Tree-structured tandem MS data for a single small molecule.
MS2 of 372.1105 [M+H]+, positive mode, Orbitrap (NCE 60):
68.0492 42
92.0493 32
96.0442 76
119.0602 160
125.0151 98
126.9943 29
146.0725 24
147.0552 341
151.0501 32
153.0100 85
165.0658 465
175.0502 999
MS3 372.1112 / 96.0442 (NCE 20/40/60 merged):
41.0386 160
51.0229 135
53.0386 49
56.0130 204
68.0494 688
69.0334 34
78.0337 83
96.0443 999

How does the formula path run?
C19H19ClN3O3+, minus C14H13ClN2O2 gives C5H6NO+
FORMULA: C19H18ClN3O3
SMILES: Cn1c(=O)[nH]c2cc(C(=O)N3CCC(Oc4ccccc4Cl)C3)ccc21
